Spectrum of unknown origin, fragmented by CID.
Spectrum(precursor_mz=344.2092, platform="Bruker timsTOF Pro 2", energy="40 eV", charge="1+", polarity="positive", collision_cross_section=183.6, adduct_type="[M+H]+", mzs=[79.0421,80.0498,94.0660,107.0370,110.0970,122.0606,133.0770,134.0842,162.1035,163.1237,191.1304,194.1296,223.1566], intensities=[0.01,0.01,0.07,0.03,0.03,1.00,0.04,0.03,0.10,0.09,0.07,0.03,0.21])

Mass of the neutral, [M+H]+ basis: 344.2092 - 1.0073 = 343.2019 Da
Of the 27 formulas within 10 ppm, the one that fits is C18H25N5O2 (+3.2 ppm, RDBE 9).
MS2 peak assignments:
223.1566 C11H19N4O+, loss of C7H7NO
191.1304 C10H15N4+, loss of C8H11NO2
163.1237 C10H15N2+, loss of C8H11N3O2
162.1035 C9H12N3+, loss of C9H14N2O2
133.0770 C8H9N2+, loss of C10H17N3O2
122.0606 C7H8NO+, loss of C11H18N4O
94.0660 C6H8N+, loss of C12H18N4O2
Cleavage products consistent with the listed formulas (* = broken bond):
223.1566 *N1CC(c2nc(COC)n[nH]2)C(C2CC2)C1
191.1304 *Cc1n[nH]c(C2CN(*)CC2C2CC2)n1
122.0606 *C(=O)c1cc[nH]c1CC
94.0660 *c1cc[nH]c1CC
Identified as CCc1[nH]ccc1C(=O)N1CC(c2nc(COC)n[nH]2)C(C2CC2)C1 (molecular formula C18H25N5O2).
